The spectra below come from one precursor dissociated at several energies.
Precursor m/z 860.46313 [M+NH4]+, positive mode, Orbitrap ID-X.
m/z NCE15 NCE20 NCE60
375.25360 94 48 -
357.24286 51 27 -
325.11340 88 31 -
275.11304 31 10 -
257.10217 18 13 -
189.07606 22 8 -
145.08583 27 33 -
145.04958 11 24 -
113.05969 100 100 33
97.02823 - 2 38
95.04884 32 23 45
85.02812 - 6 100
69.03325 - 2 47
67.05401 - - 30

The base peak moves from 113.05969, C6H9O2+, at the lowest energy to 85.02812, C4H5O2+, at the highest.
Deduce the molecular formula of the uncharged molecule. C42H66O17. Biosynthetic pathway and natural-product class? Terpenoids / Steroids / Cardenolides. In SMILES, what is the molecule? COC1CC(OC2CCC3(C)C(CCC4C3CCC3(C)C(C5=CC(=O)OC5)CCC43O)C2)OC(C)C1OC1OC(COC2OC(CO)C(O)C(O)C2O)C(O)C(O)C1O. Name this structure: Echujin. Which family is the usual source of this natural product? Apocynaceae.
